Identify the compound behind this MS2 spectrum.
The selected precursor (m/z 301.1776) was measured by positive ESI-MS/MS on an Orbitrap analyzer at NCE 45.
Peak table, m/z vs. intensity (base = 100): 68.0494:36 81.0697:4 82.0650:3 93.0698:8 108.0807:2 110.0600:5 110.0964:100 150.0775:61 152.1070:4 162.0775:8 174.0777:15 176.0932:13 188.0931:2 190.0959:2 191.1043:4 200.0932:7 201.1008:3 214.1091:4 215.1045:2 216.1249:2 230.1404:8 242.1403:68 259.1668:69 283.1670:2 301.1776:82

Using [M+H]+, the arithmetic 301.1776 - 1.0073 gives 300.1703 Da for M.
A 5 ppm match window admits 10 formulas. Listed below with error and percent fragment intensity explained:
C15H20N6O +1.5 ppm, 100%
C12H21FN6O2 -2.3 ppm, 84%
C15H28N2S2 +3.1 ppm, 35%
C13H25N4O2P -4.0 ppm, 37%
C14H25ClN4O -4.5 ppm, 37%
The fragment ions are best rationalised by C15H20N6O (delta +1.5 ppm, RDBE 9).
Breaking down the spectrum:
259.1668 C13H19N6+, loss of ketene (C2H2O)
242.1403 C13H16N5+, loss of C2H5NO
230.1404 C12H16N5+, loss of C3H5NO
176.0932 C8H10N5+, loss of C7H11NO
174.0777 C8H8N5+, loss of C7H13NO
150.0775 C6H8N5+, loss of C9H13NO
110.0964 C7H12N+, loss of C8H9N5O
93.0698 C7H9+, loss of C8H12N6O
68.0494 C4H6N+, loss of C11H15N5O
Taken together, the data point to 1-[2-methyl-1-(7-methyl-7H-purin-6-yl)-octahydropyrrolo[2,3-c]pyrrol-5-yl]ethan-1-one (C15H20N6O; CC(=O)N1CC2CC(C)N(c3ncnc4ncn(C)c34)C2C1).
